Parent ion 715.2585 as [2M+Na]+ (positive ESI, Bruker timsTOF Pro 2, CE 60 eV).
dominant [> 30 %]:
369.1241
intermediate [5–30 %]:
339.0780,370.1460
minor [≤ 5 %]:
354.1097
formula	C18H22N2O3S
fragments	369.1241 C18H22N2NaO3S+
